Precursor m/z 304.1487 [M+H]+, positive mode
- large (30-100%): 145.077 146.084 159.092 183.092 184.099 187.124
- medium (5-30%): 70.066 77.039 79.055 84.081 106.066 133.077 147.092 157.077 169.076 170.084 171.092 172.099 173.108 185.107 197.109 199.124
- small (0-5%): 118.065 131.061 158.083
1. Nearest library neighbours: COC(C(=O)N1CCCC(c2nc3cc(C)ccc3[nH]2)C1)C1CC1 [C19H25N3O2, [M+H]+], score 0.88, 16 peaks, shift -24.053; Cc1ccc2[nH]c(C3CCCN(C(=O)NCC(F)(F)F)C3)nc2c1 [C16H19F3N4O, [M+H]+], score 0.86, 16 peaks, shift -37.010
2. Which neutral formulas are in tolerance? C16H21N3OS (+2.9 ppm), C21H18FN (-3.0 ppm), C15H26ClNOS (-3.1 ppm), C13H19F2N3O3 (+6.5 ppm); 29 CHNOPSFCl formulas within 10 ppm
3. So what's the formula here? C16H21N3OS
4. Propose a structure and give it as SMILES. CSCC(=O)N1CCCC(c2nc3cc(C)ccc3[nH]2)C1
5. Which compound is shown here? 1-[3-(5-methyl-1H-1,3-benzodiazol-2-yl)piperidin-1-yl]-2-(methylsulfanyl)ethan-1-one
6. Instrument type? Bruker timsTOF Pro 2
7. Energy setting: 60 eV
8. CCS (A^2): 169.0
